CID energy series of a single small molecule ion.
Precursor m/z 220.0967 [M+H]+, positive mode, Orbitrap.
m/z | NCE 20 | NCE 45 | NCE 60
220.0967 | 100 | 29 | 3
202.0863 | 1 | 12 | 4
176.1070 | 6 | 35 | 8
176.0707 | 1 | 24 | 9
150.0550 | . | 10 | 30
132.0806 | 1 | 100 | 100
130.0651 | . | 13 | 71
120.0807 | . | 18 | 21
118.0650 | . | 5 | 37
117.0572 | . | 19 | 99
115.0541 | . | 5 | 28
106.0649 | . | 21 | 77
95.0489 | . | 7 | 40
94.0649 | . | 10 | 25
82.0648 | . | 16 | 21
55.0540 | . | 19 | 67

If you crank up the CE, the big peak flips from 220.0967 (C12H14NO3+) to 132.0806 (C9H10N+).
fragments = 202.0863 C12H12NO2+, 176.1070 C11H14NO+, 176.0707 C10H10NO2+, 150.0550 C8H8NO2+, 132.0806 C9H10N+, 130.0651 C9H8N+, 120.0807 C8H10N+, 118.0650 C8H8N+
formula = C12H13NO3
smiles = O=C(O)c1ccc(N2CCCCC2=O)cc1
